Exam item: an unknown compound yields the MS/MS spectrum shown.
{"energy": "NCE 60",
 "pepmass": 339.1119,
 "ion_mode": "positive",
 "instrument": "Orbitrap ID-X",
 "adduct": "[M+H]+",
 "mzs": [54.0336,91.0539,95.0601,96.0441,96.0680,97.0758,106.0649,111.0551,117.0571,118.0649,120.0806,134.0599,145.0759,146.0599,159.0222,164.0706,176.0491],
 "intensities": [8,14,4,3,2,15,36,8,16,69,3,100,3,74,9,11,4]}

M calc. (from [M+H]+): 339.1119 - 1.0073 = 338.1046 Da
Accurate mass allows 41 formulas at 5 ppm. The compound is C14H18N4O4S (-0.7 ppm, 8 rings plus double bonds).
Peak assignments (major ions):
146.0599 C9H8NO+, loss of C5H11N3O3S
134.0599 C8H8NO+, loss of C6H11N3O3S
118.0649 C8H8N+, loss of C6H11N3O4S
117.0571 C8H7N+, loss of C6H12N3O4S
106.0649 C7H8N+, loss of C7H11N3O4S
97.0758 C5H9N2+, loss of C9H10N2O4S
91.0539 C7H7+, loss of C7H12N4O4S
Fragments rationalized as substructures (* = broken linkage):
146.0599 *CC(Cc1ccccn1)C(*)=O
134.0599 *C(=O)C(*)Cc1ccccn1
118.0649 *CC(*)Cc1ccccn1
117.0571 *CC(*)Cc1ccccn1
Everything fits Cc1cnn(C)c1S(=O)(=O)NCC(Cc1ccccn1)C(=O)O, a C14H18N4O4S molecule.
Can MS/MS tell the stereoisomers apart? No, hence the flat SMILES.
